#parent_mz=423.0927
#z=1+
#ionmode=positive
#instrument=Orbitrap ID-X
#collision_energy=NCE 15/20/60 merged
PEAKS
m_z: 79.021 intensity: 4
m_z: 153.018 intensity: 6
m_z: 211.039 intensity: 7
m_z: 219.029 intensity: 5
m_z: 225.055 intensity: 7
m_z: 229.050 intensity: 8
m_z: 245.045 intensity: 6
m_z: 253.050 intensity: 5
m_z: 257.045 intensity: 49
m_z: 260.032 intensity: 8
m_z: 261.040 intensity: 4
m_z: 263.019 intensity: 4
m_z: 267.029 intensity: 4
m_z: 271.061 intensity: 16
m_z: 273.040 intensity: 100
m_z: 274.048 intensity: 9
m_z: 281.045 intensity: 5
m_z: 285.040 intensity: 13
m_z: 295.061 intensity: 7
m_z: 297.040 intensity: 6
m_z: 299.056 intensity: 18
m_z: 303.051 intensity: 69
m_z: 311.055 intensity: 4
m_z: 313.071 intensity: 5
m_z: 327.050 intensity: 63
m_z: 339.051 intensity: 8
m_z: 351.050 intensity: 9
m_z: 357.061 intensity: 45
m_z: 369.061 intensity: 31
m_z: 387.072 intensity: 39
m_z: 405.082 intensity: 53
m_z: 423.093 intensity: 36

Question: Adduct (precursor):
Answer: [M+H]+
Question: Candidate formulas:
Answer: C19H18O11 (+1.2 ppm), C16H19FO12 (-1.5 ppm), C12H21ClF6N2O3S (-2.7 ppm); 147 CHNOPSFCl formulas within 5 ppm
Question: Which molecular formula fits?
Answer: C19H18O11
Question: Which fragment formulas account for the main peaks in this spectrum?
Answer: 405.082 C19H17O10+; 327.050 C17H11O7+; 303.051 C15H11O7+; 273.040 C14H9O6+; 257.045 C14H9O5+
Question: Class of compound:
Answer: Organoheterocyclic compounds > Benzopyrans > 1-benzopyrans
Question: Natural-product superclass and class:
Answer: Shikimates and Phenylpropanoids > Xanthones
Question: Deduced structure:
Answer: O=c1c2cc(O)c(O)cc2oc2cc(O)c(C3OC(CO)C(O)C(O)C3O)c(O)c12
Question: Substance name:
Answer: Mangiferin
Question: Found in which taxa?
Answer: Mangifera indica, Salacia reticulata and others
